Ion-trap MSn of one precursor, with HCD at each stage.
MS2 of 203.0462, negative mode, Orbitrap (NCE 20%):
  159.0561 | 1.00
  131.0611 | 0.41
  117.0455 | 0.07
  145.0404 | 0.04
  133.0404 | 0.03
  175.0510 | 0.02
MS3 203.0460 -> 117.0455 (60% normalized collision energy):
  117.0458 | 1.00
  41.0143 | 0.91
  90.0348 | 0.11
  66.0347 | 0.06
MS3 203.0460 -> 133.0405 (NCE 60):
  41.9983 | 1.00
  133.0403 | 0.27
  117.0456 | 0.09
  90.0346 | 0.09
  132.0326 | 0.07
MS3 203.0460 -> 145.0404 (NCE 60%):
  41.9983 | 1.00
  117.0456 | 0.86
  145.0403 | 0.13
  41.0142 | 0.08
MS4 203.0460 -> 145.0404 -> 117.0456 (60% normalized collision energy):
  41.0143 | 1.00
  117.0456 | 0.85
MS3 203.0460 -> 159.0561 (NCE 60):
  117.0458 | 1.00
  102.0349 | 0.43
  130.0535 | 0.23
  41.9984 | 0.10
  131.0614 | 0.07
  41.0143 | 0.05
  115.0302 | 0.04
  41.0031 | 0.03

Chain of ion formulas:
C10H7N2O3- -(C3H2O3)-> C7H5N2-
C10H7N2O3- -(C2H2O2)-> C8H5N2O- -(CO)-> C7H5N2-
C10H7N2O3- -(CO2)-> C9H7N2O-
ADDUCT	[M-H]-
FORMULA	C10H8N2O3
SMILES	C(=O)(O)Cn1c(=O)cnc2ccccc21
